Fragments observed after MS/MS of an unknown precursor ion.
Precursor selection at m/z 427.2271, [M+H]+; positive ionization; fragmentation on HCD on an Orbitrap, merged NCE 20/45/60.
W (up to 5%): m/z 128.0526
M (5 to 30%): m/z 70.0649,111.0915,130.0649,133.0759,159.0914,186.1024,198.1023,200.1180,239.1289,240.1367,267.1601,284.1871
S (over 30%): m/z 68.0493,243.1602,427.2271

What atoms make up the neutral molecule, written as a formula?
C22H30N6OS
Compound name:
Teneligliptin
Suggested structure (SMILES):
n1c(C)cc(N2CCN(C3CNC(C(=O)N4CCSC4)C3)CC2)n1-c1ccccc1
